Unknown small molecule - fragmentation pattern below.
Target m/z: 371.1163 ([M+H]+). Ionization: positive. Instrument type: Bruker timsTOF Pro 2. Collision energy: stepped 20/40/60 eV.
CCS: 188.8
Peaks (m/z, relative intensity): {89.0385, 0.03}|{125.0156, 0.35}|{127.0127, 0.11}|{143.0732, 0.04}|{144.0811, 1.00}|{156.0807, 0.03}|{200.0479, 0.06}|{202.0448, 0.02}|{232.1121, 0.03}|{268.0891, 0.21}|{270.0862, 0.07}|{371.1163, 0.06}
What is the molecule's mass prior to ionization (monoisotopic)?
370.1084
Proposed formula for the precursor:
C20H20ClN2O3+
Assigned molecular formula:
C20H19ClN2O3
IHD?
12
Elucidated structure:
Cc1cccc2[nH]cc(CC(=O)N(CC(=O)O)Cc3ccc(Cl)cc3)c12
